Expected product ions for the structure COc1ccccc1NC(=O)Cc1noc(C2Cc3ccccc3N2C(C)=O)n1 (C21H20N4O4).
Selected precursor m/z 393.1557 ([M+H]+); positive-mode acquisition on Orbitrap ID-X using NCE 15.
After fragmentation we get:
393.155 24
375.145 6
351.145 10
244.108 3
234.087 75
206.093 18
191.081 2
188.071 23
160.076 56
124.076 3
118.065 100
